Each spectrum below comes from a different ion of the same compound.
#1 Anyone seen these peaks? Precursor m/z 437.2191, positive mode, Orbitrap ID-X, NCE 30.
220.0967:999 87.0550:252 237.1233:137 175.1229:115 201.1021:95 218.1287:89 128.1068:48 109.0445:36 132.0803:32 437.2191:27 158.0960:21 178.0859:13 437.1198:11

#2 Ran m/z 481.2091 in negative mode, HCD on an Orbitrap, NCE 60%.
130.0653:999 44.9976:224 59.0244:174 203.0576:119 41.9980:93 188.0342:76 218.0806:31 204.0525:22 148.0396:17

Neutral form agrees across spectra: 436.2118 from 437.2191 as [M+H]+, 436.2109 from 481.2091 as [M+HCOO]-.
Suggest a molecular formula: C24H28N4O4
Label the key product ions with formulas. from the [M+H]+ precursor, 237.1233 C12H17N2O3+, 220.0967 C12H14NO3+, 201.1021 C12H13N2O+, 175.1229 C11H15N2+, 87.0550 C3H7N2O+
Proposed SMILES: COc1ccc(N2CC(NC(=O)NCCn3c(C)cc4ccccc43)CC2=O)cc1OC
